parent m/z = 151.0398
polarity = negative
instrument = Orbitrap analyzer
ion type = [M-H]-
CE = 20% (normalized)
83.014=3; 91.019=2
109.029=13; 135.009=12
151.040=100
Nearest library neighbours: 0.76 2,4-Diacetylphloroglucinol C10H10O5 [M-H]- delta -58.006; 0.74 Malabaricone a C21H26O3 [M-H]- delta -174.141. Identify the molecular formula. C8H8O3. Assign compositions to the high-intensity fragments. 135.009 C7H3O3-; 109.029 C6H5O2-.
